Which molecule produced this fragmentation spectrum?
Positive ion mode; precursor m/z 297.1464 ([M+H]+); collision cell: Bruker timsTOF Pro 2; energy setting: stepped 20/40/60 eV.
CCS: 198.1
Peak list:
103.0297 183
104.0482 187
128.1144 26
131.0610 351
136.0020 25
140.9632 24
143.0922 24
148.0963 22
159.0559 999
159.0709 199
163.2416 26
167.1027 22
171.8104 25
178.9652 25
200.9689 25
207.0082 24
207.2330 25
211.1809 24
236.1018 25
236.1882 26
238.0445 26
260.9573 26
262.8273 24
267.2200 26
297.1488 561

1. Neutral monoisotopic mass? 296.1386
2. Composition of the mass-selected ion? C15H17N6O+
3. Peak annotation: 159.0559 C9H7N2O+, 131.0610 C8H7N2+, 103.0297 C6H3N2+
4. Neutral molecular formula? C15H16N6O
5. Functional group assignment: amide; pyridine; imidazole
6. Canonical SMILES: Cc1nnc2n1CCN(C(=O)c1cn3c(C)cccc3n1)C2
